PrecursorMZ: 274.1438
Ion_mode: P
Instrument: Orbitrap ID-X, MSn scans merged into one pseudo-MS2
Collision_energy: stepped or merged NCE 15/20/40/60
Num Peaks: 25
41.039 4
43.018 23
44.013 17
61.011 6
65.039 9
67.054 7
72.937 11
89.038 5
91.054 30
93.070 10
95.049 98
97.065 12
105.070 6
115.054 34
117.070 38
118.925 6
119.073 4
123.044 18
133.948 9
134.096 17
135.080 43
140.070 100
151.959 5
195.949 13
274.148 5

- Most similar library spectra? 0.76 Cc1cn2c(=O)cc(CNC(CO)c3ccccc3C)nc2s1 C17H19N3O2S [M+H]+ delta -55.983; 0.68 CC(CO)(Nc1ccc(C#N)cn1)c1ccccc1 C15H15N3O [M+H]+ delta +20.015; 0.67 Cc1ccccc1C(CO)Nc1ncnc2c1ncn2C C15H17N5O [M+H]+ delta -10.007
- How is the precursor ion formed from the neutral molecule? [M+H]+
- Neutral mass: 273.1365
- Predicted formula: C16H19NO3
- Interpreted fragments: 140.070 C7H10NO2+, 135.080 C9H11O+, 123.044 C7H7O2+, 117.070 C9H9+, 115.054 C9H7+, 95.049 C6H7O+, 91.054 C7H7+, 43.018 C2H3O+
- Number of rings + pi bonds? 8
- Key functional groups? amide, alcohol, benzene ring, furan
- Compound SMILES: Cc1ccc(CC(=O)NC(CO)c2ccccc2C)o1
